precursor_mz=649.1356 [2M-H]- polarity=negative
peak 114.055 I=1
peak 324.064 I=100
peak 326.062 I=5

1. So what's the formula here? C15H16ClNO5
2. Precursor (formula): C30H31Cl2N2O10-
3. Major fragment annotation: 324.064 C15H15ClNO5-
4. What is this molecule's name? 1-[2-(8-chloro-2,3-dihydro-1,4-benzodioxin-6-yl)acetyl]pyrrolidine-3-carboxylic acid
5. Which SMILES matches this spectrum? O=C(O)C1CCN(C(=O)Cc2cc(Cl)c3c(c2)OCCO3)C1
6. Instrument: Bruker timsTOF Pro 2
7. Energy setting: 20 eV
8. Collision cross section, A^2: 231.0
